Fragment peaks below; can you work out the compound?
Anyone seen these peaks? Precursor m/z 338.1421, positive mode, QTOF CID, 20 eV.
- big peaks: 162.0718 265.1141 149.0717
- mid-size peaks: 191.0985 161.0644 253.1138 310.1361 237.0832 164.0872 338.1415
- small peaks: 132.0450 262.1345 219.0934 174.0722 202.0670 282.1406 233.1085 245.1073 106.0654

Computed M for [M+H]+: 338.1421 - 1.0073 = 337.1348
Candidates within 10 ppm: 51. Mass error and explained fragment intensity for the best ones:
C15H17F2N5O2 -0.6 ppm, 97%
C18H16FN5O +2.8 ppm, 100%
C11H24N5O3PS +3.2 ppm, 94%
Scoring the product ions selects C18H16FN5O (mass error +2.8 ppm, RDBE 13).
Sub-formulas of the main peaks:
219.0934 C12H12FN2O+, loss of C6H5N3
191.0985 C11H12FN2+, loss of C7H5N3O
164.0872 C10H11FN+, loss of C8H6N4O
162.0718 C10H9FN+, loss of C8H8N4O
161.0644 C10H8FN+, loss of C8H9N4O
The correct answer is 2-(1H-1,2,3-benzotriazol-1-yl)-N-[2-(5-fluoro-1H-indol-3-yl)ethyl]acetamide, C18H16FN5O, SMILES c1ccc2nnn(CC(=O)NCCc3c[nH]c4ccc(F)cc34)c2c1.
